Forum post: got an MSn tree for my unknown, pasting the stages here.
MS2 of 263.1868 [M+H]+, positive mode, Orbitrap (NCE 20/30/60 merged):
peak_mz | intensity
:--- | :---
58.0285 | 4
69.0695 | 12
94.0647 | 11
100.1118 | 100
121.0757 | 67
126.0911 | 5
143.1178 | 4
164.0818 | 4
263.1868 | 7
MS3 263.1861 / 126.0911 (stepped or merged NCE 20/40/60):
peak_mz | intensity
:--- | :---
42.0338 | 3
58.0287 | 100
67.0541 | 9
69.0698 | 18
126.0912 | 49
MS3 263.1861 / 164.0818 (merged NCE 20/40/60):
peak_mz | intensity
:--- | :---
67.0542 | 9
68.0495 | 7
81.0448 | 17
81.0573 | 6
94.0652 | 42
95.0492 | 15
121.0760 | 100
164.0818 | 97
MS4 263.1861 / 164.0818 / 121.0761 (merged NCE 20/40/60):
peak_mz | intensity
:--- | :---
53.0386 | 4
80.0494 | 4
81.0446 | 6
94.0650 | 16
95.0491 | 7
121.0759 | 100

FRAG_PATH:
C14H23N4O+, minus C7H11N3 gives C7H12NO+
C14H23N4O+, minus C6H13N gives C8H10N3O+, minus CHNO gives C7H9N2+
{"formula": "C14H22N4O", "smiles": "CN(C(=O)NC1CCc2cn[nH]c2C1)C1CCCC1"}
